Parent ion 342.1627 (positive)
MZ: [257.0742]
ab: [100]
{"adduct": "[M+H]+", "neutral_mass": "341.1562", "candidate_formulas": "C11H27N5O3S2 (-0.3 ppm), C13H26Cl2FN5 (+1.4 ppm), C14H23F4N3S (+1.6 ppm), C19H23N3OS (-2.2 ppm); 23 CHNOPSFCl formulas within 5 ppm", "formula": "C19H23N3OS", "fragments": "257.0742 C14H13N2OS+", "smiles": "Cc1ccc(-c2ccc(SCC(=O)N3CCCCC3)nn2)c(C)c1", "instrument": "Orbitrap ID-X", "collision_energy": "NCE 20"}
